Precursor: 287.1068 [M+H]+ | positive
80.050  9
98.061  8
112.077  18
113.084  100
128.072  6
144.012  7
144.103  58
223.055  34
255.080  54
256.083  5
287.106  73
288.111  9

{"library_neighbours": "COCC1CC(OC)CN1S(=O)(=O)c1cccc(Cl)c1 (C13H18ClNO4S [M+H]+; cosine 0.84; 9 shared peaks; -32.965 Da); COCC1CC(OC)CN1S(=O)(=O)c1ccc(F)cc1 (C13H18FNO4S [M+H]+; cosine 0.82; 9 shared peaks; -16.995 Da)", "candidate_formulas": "C12H24ClFS2 (+1.1 ppm), C12H18N2O4S (+2.8 ppm), C10H23O5PS (-3.0 ppm), C17H15FO3 (-3.5 ppm); 41 CHNOPSFCl formulas within 10 ppm", "formula": "C12H18N2O4S", "fragments": "255.080 C11H15N2O3S+, 223.055 C10H11N2O2S+, 144.103 C7H14NO2+, 144.012 C5H6NO2S+, 113.084 C6H11NO+, 112.077 C6H10NO+, 98.061 C5H8NO+, 80.050 C5H6N+", "neutral_losses": "CH4O (methanol) to 255.080", "smiles": "n1cccc(S(=O)(=O)N2CC(OC)CC2COC)c1", "instrument": "Bruker timsTOF Pro 2", "collision_energy": "20 eV", "ccs": "162.1"}
